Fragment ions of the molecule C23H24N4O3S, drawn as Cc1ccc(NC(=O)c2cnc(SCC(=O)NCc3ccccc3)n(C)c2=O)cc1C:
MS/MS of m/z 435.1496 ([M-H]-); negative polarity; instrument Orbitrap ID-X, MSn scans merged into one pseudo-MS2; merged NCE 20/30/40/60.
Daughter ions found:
strong (>30%): 125.0356 272.1039 361.1668
medium (5-30%): 41.9984 [CNO-] 57.9755 [CNS-] 109.0408 [C5H5N2O-] 120.0819 [C8H10N-] 214.0985 [C12H12N3O-] 288.0811 [C14H14N3O2S-] 435.1490 [C23H23N4O3S-]
weak (<5%): 131.0615 141.0128 [C5H5N2OS-]
